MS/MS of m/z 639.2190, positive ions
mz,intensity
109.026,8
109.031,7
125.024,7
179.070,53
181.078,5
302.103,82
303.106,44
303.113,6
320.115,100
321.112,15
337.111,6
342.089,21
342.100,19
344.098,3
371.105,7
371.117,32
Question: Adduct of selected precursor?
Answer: [2M+H]+
Question: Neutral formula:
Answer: C16H17NO6
Question: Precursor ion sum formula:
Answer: C32H35N2O12+
Question: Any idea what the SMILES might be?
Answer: COc1cc(C(=O)NCc2ccc(C(=O)O)o2)cc(OC)c1C
Question: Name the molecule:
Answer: 5-{[(3,5-dimethoxy-4-methylphenyl)formamido]methyl}furan-2-carboxylic acid
Question: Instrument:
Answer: Bruker timsTOF Pro 2
Question: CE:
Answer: 40 eV
Question: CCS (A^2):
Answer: 234.6
